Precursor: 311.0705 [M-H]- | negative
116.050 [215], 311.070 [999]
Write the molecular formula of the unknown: C16H13ClN4O. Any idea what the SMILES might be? Cc1ccc(NC(=O)c2n[nH]nc2-c2ccccc2)cc1Cl. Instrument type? Orbitrap ID-X. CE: NCE 20.
